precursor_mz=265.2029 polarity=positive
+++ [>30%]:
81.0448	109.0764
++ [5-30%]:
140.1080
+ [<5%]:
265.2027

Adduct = [M+H]+
Formula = C14H24N4O
Fragments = 140.1080 C8H14NO+; 109.0764 C6H9N2+; 81.0448 C4H5N2+
Smiles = CCn1nccc1CN1CCN(C(C)=O)CC1(C)C
Name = 1-{4-[(1-ethyl-1H-pyrazol-5-yl)methyl]-3,3-dimethylpiperazin-1-yl}ethan-1-one
Instrument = Bruker timsTOF Pro 2
Collision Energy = stepped 20/40/60 eV
Ccs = 163.4
